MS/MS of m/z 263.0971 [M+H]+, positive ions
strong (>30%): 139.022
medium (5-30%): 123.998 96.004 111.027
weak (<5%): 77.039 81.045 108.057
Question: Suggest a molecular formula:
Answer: C12H14N4OS
Question: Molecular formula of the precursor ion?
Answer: C12H15N4OS+
Question: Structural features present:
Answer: amide, thiophene, pyrimidine
Question: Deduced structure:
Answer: CCc1ccc(C(=O)NCc2nccc(N)n2)s1
Question: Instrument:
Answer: Bruker timsTOF Pro 2
Question: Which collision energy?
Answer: 40 eV
